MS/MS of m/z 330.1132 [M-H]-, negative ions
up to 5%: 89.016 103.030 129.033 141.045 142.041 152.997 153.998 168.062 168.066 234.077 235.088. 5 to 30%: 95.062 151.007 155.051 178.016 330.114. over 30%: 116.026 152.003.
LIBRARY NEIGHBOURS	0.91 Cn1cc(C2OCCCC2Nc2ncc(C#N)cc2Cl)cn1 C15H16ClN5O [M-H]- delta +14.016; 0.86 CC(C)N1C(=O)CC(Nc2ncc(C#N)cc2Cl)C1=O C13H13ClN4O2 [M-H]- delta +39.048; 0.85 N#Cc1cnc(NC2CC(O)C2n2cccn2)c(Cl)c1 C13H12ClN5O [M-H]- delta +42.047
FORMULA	C16H18ClN5O
FRAGMENTS	178.016 C8H5ClN3-, 152.003 C6H3ClN3-, 151.007 C7H4ClN2-, 142.041 C8H4N3-, 116.026 C6H2N3-, 95.062 C5H7N2-
GROUPS	nitrile, pyridine, pyrazole, aryl chloride
SMILES	CCn1cc(C2OCCCC2Nc2ncc(C#N)cc2Cl)cn1
INSTRUMENT	Bruker timsTOF Pro 2
COLLISION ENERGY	40 eV
CCS	178.6
